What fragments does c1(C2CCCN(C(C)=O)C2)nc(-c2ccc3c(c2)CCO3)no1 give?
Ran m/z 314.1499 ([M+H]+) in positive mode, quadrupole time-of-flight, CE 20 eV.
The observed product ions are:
84.082 : 6 (C5H10N+); 112.076 : 54 (C6H10NO+); 126.092 : 28 (C7H12NO+); 154.087 : 100; 314.151 : 5 (C17H20N3O3+)
